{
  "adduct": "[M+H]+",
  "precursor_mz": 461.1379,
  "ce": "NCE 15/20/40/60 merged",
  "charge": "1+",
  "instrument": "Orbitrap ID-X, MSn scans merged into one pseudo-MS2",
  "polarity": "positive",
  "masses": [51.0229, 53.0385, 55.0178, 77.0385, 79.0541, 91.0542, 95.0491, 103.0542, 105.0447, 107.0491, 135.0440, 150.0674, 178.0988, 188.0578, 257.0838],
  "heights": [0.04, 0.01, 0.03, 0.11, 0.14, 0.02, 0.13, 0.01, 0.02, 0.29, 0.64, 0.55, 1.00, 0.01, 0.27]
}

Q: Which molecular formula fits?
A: C22H24N2O7S
Q: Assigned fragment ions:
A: 257.0838 C12H17O4S+; 178.0988 C11H14O2+; 150.0674 C9H10O2+; 135.0440 C8H7O2+; 107.0491 C7H7O+
Q: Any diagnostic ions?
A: 77.0385 = phenyl
Q: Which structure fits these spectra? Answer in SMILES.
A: N1(C(CS(C)(=O)=O)c2ccc(OC)c(OCC)c2)C(=O)c2cccc(NC(C)=O)c2C1=O
Q: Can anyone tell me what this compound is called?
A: Apremilast
